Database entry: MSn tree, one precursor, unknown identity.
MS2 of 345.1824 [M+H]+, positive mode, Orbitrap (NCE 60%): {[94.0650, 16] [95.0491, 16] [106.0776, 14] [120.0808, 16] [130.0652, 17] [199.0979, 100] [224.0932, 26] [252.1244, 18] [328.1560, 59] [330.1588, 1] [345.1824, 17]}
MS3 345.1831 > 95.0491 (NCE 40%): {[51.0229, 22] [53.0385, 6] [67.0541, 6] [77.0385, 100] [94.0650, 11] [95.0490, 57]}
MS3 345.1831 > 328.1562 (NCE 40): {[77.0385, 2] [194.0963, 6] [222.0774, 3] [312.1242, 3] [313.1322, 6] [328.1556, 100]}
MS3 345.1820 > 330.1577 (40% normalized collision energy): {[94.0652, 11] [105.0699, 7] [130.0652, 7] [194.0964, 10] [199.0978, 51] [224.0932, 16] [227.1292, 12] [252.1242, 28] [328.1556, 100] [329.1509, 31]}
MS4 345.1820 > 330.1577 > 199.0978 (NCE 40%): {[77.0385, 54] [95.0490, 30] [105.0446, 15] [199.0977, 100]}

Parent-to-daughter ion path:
C20H21N6+ -(H3N)-> C20H18N5+
C20H21N6+ -(CH3)-> C19H18N6+
formula: C20H20N6
smiles: Cc1ccc(Nc2nc(Nc3ccccc3)c3cnn(C)c3n2)cc1C
